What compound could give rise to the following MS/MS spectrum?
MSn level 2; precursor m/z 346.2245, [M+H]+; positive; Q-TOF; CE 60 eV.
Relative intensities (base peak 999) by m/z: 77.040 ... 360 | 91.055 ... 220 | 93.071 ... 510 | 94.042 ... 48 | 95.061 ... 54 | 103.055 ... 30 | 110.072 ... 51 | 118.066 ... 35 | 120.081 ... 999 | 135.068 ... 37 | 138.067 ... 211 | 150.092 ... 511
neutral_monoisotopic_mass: 345.2165
Report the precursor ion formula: C18H28N5O2+
Note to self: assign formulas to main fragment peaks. 150.092 C9H12NO+; 138.067 C6H8N3O+; 135.068 C6H7N4+; 120.081 C8H10N+; 118.066 C8H8N+; 110.072 C5H8N3+; 95.061 C5H7N2+; 91.055 C7H7+
Interpret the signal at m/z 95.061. C5H7N2+
m/z 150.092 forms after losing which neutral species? C9H16N4O
Which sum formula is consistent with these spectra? C18H27N5O2
Rings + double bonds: 8
Substructure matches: methoxy, urea, pyridine, pyrazole
Compound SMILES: CC(C)n1nc(C)c(NC(=O)NCc2ncc(C)c(OC)c2C)c1C
What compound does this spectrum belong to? 3-[3,5-dimethyl-1-(propan-2-yl)-1H-pyrazol-4-yl]-1-[(4-methoxy-3,5-dimethylpyridin-2-yl)methyl]urea
